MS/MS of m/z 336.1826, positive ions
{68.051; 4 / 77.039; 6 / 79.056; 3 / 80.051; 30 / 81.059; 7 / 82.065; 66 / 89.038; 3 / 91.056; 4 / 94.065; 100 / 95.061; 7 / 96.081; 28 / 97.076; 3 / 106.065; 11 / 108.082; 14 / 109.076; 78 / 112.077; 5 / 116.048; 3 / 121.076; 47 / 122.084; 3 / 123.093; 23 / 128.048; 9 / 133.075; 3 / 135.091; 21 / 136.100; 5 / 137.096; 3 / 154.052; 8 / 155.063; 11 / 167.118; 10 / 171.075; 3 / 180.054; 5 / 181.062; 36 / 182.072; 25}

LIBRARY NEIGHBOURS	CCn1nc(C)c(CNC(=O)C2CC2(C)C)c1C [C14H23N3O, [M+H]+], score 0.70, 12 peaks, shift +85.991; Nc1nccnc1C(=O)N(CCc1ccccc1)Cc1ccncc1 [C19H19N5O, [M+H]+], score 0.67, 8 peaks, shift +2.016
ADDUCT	[M+H]+
NEUTRAL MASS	335.1746
FORMULA	C19H21N5O
SMILES	C(#N)c1cc(NCc2c(C)nn(CCOC)c2C)c2ccccc2n1
INSTRUMENT	Bruker timsTOF Pro 2
COLLISION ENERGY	60 eV
CCS	181.1
